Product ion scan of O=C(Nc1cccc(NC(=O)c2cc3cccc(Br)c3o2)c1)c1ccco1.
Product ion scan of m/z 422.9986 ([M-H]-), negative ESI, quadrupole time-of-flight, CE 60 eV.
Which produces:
strong (>30%): 78.919 [Br-]
medium (5-30%): 159.019 [C8H3N2O2-] 194.945 [C8H4BrO-]
